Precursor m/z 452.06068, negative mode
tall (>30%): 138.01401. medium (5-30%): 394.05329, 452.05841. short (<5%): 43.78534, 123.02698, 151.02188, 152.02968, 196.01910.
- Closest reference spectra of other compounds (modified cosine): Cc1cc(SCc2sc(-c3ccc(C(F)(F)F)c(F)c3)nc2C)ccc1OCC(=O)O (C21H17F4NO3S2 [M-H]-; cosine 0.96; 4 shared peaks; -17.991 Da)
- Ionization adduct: [M-H]-
- Formulas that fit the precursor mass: C21H18F3NO3S2 (-0.1 ppm), C16H19ClF6NO3P (-3.5 ppm), C15H14F2N9O2PS (-3.8 ppm), C27H8FN5O2 (+3.9 ppm); 170 CHNOPSFCl formulas within 5 ppm
- Neutral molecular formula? C21H18F3NO3S2
- Which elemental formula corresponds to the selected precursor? C21H17F3NO3S2-
- IHD? 12
- Chemotaxonomic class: Benzenoids > Benzene and substituted derivatives > Phenoxyacetic acid derivatives
- Best-matching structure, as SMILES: Cc1cc(SCc2sc(-c3ccc(C(F)(F)F)cc3)nc2C)ccc1OCC(=O)O
- Instrument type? Orbitrap ID-X
- CE: stepped or merged NCE 20/30/60
